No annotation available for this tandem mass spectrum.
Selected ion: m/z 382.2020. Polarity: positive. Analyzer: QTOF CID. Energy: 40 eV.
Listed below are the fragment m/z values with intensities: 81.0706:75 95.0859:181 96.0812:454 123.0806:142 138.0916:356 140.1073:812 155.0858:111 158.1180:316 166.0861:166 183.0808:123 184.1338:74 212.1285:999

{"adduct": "[M+H]+", "formula": "C23H27NO4", "smiles": "O=C(O)CCC1CCCN(C(=O)CCOc2ccccc2-c2ccccc2)C1", "name": "3-[1-(3-{[1,1'-biphenyl]-2-yloxy}propanoyl)piperidin-3-yl]propanoic acid"}
